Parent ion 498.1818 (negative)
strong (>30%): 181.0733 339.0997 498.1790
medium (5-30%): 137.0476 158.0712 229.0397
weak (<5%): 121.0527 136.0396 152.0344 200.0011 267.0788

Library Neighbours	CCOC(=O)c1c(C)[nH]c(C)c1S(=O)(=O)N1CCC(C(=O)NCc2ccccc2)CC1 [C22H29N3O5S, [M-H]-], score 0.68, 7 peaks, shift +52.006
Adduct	[M-H]-
Formula	C24H29N5O5S
Class	Organoheterocyclic compounds / Benzimidazoles
Smiles	CCOC(=O)c1c(C)[nH]c(C)c1S(=O)(=O)N1CCC(C(=O)N2CCn3c2nc2ccccc23)CC1
Instrument	Orbitrap ID-X
Collision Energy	merged NCE 20/45/60
